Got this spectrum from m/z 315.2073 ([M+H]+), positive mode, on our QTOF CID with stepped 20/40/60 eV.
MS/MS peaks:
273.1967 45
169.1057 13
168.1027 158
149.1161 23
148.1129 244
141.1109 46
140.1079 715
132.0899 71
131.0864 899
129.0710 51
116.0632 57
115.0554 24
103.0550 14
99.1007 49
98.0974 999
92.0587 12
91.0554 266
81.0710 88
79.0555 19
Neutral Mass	314.1994
Precursor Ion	C19H27N2O2+
Fragments	148.1129 C10H14N+, 140.1079 C8H14NO+, 131.0864 C10H11+, 98.0974 C6H12N+, 91.0554 C7H7+
Diagnostic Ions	91.0554 = benzyl/tropylium
Formula	C19H26N2O2
Rdbe	8
Groups	amide; benzene ring
Smiles	CC(=O)NC(CC1CCC1)C(=O)NC1CC(c2ccccc2)C1
